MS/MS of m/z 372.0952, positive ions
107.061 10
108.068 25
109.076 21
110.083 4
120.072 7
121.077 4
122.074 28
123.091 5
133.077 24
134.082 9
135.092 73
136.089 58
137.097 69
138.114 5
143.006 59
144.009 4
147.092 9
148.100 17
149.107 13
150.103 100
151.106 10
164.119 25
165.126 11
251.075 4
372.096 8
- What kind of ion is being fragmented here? [M+H]+
- Neutral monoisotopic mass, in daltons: 371.0871
- Which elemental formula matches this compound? C16H19ClFN3O2S
- Which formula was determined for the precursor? C16H20ClFN3O2S+
- Product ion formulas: 164.119 C9H14N3+, 150.103 C8H12N3+, 149.107 C9H13N2+, 148.100 C9H12N2+, 143.006 C7H5ClF+, 135.092 C8H11N2+, 109.076 C6H9N2+, 108.068 C6H8N2+
- Inferred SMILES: CN(C1CCCc2c1cnn2C)S(=O)(=O)Cc1cc(Cl)ccc1F
- Instrument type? Bruker timsTOF Pro 2
- Which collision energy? 40 eV
- Collision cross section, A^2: 181.7
